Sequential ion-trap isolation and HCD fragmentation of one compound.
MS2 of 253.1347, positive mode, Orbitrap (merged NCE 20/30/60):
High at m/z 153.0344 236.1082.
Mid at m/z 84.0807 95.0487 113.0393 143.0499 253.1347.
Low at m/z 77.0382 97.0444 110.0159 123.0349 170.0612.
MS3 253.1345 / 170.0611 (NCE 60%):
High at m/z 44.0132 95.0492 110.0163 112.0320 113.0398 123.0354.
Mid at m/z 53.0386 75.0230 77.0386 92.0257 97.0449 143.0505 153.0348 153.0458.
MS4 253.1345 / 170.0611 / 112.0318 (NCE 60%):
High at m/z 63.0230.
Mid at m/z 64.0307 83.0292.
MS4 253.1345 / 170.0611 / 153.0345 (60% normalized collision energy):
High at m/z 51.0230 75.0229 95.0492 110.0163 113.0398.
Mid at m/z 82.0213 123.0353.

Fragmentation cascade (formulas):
C13H18FN2O2+, minus C5H9N gives C8H9FNO2+, minus C2H4NO gives C6H5FO+
C13H18FN2O2+, minus C5H9N gives C8H9FNO2+, minus H3N gives C8H6FO2+
1. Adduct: [M+H]+
2. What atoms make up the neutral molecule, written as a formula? C13H17FN2O2
3. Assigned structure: COc1ccc(C(=O)NCC2(CN)CC2)cc1F
